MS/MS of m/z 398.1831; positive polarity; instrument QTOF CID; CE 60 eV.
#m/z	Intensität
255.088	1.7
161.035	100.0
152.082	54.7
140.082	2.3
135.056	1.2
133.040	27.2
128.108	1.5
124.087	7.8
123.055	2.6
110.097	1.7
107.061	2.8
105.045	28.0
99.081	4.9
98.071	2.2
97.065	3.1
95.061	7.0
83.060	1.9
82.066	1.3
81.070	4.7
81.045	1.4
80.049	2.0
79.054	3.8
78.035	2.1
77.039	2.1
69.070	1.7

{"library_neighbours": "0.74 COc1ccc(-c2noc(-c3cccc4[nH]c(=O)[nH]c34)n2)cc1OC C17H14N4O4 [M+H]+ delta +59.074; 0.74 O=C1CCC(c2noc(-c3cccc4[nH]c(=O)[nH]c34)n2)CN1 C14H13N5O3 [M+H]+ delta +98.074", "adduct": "[M+H]+", "neutral_mass": "397.1750", "candidate_formulas": "C20H23N5O4 (+2.1 ppm), C19H28ClN3O4 (-2.5 ppm), C17H27N5O4S (-6.4 ppm), C20H26ClF2N3O (+6.5 ppm), C14H27F4NO7 (+8.7 ppm); 88 CHNOPSFCl formulas within 10 ppm", "formula": "C20H23N5O4", "smiles": "[nH]1c(=O)[nH]c2cccc(-c3nc(C4CCC(=O)N(CC5CCOCC5)C4)no3)c12", "name": "4-(3-{1-[(oxan-4-yl)methyl]-6-oxopiperidin-3-yl}-1,2,4-oxadiazol-5-yl)-2,3-dihydro-1H-1,3-benzodiazol-2-one"}
